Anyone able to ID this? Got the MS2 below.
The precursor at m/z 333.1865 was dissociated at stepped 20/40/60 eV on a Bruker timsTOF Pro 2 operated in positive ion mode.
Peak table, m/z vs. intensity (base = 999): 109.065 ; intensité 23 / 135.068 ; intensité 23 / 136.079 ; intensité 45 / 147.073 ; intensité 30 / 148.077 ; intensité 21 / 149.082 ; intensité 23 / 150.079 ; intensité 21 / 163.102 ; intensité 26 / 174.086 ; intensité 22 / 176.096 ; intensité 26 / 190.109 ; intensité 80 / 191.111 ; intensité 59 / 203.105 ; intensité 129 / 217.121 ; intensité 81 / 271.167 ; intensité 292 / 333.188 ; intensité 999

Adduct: [M+H]+
Neutral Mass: 332.1783
Formula: C16H24N6S
Rdbe: 8
Groups: aniline nitrogen, thioether, pyrazole, pyrimidine
Smiles: CCSC1CCCCN(c2cc(-n3nc(C)cc3N)ncn2)C1
